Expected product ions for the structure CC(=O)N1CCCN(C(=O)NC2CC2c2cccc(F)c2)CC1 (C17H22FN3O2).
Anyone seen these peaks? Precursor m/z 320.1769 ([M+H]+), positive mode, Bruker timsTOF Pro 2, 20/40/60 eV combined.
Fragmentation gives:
strong (>30%): 127.0874 [C6H11N2O+]
medium (5-30%): 84.0816 [C5H10N+] 99.0558 [C4H7N2O+] 100.0766 [C5H10NO+] 101.1082 [C5H13N2+] 143.1186 [C7H15N2O+] 169.0981 [C8H13N2O2+] 320.1779 [C17H23FN3O2+]
weak (<5%): 99.0924 [C5H11N2+] 135.0605 [C9H8F+] 186.1254 [C8H16N3O2+]
CCS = 174.3
